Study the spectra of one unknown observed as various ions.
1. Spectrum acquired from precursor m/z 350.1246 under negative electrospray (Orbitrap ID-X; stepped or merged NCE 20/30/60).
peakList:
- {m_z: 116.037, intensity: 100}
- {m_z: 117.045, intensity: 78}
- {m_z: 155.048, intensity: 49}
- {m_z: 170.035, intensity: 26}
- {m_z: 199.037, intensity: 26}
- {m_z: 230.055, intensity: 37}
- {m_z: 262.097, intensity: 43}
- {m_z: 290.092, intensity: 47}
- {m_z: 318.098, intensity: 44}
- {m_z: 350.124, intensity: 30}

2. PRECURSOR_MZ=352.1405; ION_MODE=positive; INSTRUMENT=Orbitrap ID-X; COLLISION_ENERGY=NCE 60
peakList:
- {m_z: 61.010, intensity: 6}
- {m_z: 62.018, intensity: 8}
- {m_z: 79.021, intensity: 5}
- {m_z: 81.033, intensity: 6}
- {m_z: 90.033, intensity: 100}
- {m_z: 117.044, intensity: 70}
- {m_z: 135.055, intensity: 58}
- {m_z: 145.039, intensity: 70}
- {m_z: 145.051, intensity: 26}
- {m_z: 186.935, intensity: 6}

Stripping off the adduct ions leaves 351.1319 from 350.1246 as [M-H]-; 351.1332 from 352.1405 as [M+H]+.
Suggest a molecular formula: C18H17N5O3
Key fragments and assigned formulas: from the [M-H]- precursor, 318.098 C17H12N5O2-
Connectivity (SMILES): n1cn(-c2cccc(C(=O)NC(Cc3ccccc3)C(=O)OC)c2)nn1
